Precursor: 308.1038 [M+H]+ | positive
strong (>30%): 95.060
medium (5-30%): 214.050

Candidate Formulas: C8H15FN7O3P (+2.3 ppm), C14H20ClF2NS (-2.5 ppm), C17H13N3O3 (+2.7 ppm), C14H17ClF3NO (+4.7 ppm); 22 CHNOPSFCl formulas within 5 ppm
Formula: C17H13N3O3
Fragments: 214.050 C12H8NO3+; 95.060 C5H7N2+
Smiles: O=C(Nc1ccccc1C(=O)Nc1ccncc1)c1ccco1
Instrument: Orbitrap ID-X
Collision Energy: 20% (normalized)
